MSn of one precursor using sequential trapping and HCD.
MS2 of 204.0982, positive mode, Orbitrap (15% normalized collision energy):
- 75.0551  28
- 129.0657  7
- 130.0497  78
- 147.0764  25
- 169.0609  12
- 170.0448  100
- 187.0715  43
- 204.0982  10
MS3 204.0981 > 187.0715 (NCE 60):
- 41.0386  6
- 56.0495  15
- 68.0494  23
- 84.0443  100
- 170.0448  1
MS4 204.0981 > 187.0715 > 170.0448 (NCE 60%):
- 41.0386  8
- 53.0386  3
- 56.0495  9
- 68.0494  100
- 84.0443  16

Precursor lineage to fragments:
C7H14N3O4+ -(H3N)-> C7H11N2O4+ -(H3N)-> C7H8NO4+
{"adduct": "[M+H]+", "formula": "C7H13N3O4", "class": "Carboxylic acids and derivatives / Amino acids, peptides, and analogues", "smiles": "NCC(=O)NC(CCC(N)=O)C(=O)O", "name": "Glycyl-l-glutamine"}
